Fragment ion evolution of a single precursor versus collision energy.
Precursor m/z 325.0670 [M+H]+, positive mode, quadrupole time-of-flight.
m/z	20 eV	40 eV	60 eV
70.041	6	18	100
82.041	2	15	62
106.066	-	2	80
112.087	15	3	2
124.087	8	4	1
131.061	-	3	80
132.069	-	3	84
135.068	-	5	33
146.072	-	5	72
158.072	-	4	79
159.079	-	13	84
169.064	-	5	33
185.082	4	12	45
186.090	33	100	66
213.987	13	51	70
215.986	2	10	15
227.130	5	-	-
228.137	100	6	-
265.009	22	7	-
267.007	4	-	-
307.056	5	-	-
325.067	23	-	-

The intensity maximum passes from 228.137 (C13H16N4+) at low energy to 70.041 (C2H4N3+) at high energy.
Question: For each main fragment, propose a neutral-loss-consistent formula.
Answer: 265.009 C10H10BrN4+, 228.137 C13H16N4+, 213.987 C8H9BrNO+, 185.082 C10H9N4+, 112.087 C5H10N3+, 106.066 C7H8N+, 82.041 C3H4N3+, 70.041 C2H4N3+
Question: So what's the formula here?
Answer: C13H17BrN4O
Question: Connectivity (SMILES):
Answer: CC(C)n1ncnc1CNc1cc(CO)ccc1Br
